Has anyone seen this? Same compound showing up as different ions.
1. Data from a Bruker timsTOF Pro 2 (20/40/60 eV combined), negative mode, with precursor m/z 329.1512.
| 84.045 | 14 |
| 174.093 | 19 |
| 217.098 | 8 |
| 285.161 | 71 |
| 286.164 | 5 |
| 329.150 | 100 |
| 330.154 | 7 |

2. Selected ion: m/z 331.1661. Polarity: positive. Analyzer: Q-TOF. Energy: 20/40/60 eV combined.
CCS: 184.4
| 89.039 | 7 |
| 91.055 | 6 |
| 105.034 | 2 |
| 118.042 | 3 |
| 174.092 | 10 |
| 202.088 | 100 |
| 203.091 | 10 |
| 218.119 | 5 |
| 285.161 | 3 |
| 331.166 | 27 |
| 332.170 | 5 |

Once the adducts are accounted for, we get 330.1585 from 329.1512 as [M-H]-; 330.1588 from 331.1661 as [M+H]+.
Which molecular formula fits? C18H22N2O4
Label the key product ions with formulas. from the [M+H]+ precursor, 218.119 C13H16NO2+, 202.088 C12H12NO2+, 174.092 C11H12NO+, 91.055 C7H7+, 89.039 C7H5+
Structure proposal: O=C1CCCN1Cc1ccc(C(=O)N2CCC(C)(C(=O)O)C2)cc1
